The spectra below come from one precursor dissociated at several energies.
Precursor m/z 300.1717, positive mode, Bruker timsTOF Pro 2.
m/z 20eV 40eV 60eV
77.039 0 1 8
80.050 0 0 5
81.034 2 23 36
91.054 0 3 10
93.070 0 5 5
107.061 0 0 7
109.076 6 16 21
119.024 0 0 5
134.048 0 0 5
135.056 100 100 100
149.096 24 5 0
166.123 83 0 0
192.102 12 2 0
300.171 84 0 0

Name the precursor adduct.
[M+H]+
Label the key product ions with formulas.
192.102 C11H14NO2+, 166.123 C10H16NO+, 149.096 C10H13O+, 135.056 C7H7N2O+, 109.076 C6H9N2+, 91.054 C7H7+, 81.034 C5H5O+
Anyone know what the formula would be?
C17H21N3O2
Give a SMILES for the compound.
C1CC(C)CC(c2ccco2)N1C(=O)Nc1ccncc1C
Q: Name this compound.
2-(furan-2-yl)-4-methyl-N-(3-methylpyridin-4-yl)piperidine-1-carboxamide
